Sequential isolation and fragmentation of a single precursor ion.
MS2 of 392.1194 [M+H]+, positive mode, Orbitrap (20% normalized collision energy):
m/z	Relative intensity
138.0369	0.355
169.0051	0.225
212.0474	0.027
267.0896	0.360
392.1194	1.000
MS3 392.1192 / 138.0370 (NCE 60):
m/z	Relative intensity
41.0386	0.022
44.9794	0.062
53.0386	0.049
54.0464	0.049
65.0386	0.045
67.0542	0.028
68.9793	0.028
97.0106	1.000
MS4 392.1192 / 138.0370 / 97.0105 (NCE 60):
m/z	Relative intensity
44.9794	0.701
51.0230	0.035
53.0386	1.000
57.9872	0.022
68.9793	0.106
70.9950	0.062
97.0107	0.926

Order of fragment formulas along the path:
C19H23ClN3O2S+, minus C12H15ClN2O2 gives C7H8NS+, minus C2H3N gives C5H5S+
{"formula": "C19H22ClN3O2S", "smiles": "C1CN(C(=O)c2cc(Cl)ccc2OC)CCN1Cc1nc(C2CC2)cs1"}
